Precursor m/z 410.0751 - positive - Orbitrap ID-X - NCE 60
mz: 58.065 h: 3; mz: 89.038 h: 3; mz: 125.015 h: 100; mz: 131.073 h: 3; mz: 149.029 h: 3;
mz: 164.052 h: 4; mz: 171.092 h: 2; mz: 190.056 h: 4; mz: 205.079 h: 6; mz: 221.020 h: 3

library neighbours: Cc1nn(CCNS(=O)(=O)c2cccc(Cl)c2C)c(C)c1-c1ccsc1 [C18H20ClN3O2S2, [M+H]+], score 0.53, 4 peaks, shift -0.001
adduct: [M+H]+
candidate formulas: C14H16ClF3N5O2P (-1.0 ppm), C18H20ClN3O2S2 (-1.8 ppm), C18H11N5O7 (+4.8 ppm); 108 CHNOPSFCl formulas within 5 ppm
formula: C18H20ClN3O2S2
precursor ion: C18H21ClN3O2S2+
groups: sulfonamide; benzene ring; thiophene; pyrazole; aryl chloride
smiles: Cc1[nH]nc(-c2c(C)sc(C)c2S(=O)(=O)NCc2ccc(Cl)cc2)c1C
name: N-[(4-CHLOROPHENYL)METHYL]-4-(3,4-DIMETHYL-1H-PYRAZOL-5-YL)-2,5-DIMETHYLTHIOPHENE-3-SULFONAMIDE
